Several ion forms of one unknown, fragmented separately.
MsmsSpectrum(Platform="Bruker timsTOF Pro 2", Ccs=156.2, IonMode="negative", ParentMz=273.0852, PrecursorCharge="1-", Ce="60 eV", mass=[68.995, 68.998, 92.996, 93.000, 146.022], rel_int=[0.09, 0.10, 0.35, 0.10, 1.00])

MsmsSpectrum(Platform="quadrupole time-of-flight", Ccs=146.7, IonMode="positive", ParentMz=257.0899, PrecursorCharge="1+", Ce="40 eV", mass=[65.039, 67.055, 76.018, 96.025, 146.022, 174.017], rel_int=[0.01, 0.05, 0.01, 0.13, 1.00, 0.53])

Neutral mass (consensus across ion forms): 274.0925 from 273.0852 as [M-H]-; 274.0932 from 257.0899 as [M+H-H2O]+
Formula	C12H13F3N2O2
Fragments	from the [M+H-H2O]+ precursor, 174.017 C7H3F3NO+; 146.022 C6H3F3N+; 67.055 C5H7+
Name	N-(2-cyclopropyl-2-hydroxyethyl)-2-(trifluoromethyl)pyridine-3-carboxamide
Smiles	c1(C(=O)NCC(O)C2CC2)cccnc1C(F)(F)F
